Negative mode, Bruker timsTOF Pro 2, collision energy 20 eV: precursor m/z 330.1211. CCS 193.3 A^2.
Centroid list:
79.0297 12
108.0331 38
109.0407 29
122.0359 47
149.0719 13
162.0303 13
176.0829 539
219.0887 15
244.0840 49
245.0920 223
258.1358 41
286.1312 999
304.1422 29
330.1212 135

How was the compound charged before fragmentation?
[M-H]-
Provide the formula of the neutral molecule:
C15H17N5O4
Translate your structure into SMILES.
CC(C)C(NC(=O)c1cnc(C(=O)O)cn1)c1nc(C2CC2)no1
Proper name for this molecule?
5-{[1-(3-cyclopropyl-1,2,4-oxadiazol-5-yl)-2-methylpropyl]carbamoyl}pyrazine-2-carboxylic acid
